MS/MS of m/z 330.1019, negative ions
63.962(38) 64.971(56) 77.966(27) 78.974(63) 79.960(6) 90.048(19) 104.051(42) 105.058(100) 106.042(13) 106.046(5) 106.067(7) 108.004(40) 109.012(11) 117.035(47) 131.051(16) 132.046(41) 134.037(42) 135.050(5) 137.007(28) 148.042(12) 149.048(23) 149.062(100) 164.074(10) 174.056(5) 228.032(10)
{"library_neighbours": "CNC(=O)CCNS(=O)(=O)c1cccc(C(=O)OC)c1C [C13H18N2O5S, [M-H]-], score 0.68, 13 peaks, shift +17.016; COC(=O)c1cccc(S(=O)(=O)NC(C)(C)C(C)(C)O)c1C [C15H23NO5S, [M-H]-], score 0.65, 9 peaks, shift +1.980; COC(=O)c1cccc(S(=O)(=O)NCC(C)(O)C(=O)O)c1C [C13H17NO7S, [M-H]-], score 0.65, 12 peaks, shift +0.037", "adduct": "[M-H]-", "formula": "C14H21NO6S", "precursor_ion": "C14H20NO6S-", "name": "methyl 3-[(4-hydroxy-1-methoxybutan-2-yl)sulfamoyl]-2-methylbenzoate", "smiles": "COCC(CCO)NS(=O)(=O)c1cccc(C(=O)OC)c1C", "instrument": "Bruker timsTOF Pro 2", "collision_energy": "60 eV", "ccs": "174.6"}
